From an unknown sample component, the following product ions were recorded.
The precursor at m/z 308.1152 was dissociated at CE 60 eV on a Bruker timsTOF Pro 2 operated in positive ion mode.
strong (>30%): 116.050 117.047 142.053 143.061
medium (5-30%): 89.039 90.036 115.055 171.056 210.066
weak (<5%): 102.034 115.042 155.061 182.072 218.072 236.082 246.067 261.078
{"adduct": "[M+H]+", "formula": "C16H13N5O2", "smiles": "NC(=O)c1cccc(NC(=O)c2cccc(-n3cccn3)c2)n1"}
